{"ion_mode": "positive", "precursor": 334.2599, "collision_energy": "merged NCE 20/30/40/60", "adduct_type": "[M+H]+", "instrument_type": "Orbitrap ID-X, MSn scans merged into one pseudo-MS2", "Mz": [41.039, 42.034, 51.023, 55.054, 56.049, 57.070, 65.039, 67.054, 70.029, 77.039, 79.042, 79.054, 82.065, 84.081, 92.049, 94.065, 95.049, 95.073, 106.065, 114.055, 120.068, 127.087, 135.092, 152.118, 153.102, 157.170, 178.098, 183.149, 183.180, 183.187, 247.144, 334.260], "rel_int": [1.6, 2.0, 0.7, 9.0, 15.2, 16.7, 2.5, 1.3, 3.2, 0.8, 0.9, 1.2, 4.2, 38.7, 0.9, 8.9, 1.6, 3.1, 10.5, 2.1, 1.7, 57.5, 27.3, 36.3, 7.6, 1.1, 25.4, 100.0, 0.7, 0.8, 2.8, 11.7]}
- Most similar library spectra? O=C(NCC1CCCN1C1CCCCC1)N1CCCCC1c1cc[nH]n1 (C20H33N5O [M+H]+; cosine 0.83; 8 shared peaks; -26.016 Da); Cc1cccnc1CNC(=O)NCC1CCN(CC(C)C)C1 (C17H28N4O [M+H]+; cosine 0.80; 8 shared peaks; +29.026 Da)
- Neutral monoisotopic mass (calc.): 333.2529
- What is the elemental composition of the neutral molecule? C18H31N5O
- Which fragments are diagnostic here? 84.081 = tetrahydropyridinium (piperidine type), 57.070 = butyl cation
- Give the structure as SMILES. CC(C)(C)N1CCC(NC(=O)NCc2cccc(N(C)C)n2)CC1
